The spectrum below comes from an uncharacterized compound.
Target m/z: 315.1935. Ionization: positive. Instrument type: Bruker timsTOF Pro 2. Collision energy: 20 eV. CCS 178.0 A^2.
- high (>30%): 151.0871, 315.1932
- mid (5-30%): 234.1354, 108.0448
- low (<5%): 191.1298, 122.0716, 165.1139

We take [M+H]+, so the intact neutral weighs 315.1935 - 1.0073 = 314.1862 Da.
Of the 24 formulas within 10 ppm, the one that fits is C16H22N6O (+2.3 ppm, RDBE 9).
Identify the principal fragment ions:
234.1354 C11H16N5O+, loss of C5H7N
151.0871 C8H11N2O+, loss of C8H12N4
108.0448 C6H6NO+, loss of C10H17N5
Hit: 1-methyl-N-{2-[4-(pyrimidin-2-yl)piperazin-1-yl]ethyl}-1H-pyrrole-2-carboxamide, C16H22N6O, C(CN1CCN(c2ncccn2)CC1)NC(=O)c1cccn1C
